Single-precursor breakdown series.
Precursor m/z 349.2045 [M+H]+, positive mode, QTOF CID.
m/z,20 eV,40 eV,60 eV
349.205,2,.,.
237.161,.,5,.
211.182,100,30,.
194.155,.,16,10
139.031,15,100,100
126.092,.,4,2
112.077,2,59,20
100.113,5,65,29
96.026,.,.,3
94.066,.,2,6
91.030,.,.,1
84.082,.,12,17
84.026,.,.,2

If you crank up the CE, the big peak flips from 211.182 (C12H23N2O+) to 139.031 (C6H4FN2O+).
fragments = 211.182 C12H23N2O+, 139.031 C6H4FN2O+, 112.077 C6H10NO+, 100.113 C6H14N+, 84.082 C5H10N+
formula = C18H25FN4O2
smiles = CC1CCN(C(=O)C2CCN(C(=O)Nc3ccncc3F)CC2)CC1
